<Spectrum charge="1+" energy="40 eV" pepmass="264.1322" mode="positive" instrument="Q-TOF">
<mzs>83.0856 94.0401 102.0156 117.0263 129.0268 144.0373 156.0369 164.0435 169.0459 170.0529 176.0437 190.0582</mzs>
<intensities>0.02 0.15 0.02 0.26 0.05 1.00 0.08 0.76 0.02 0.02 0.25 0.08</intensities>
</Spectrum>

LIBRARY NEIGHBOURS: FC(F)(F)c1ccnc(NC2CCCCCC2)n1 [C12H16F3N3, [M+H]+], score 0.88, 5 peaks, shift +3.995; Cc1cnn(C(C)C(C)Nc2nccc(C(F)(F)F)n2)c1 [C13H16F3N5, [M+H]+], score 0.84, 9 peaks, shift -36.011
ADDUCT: [M+H]+
FORMULA: C11H16F3N3O
RDBE: 4
SMILES: C(O)C(CC(C)C)Nc1nccc(C(F)(F)F)n1
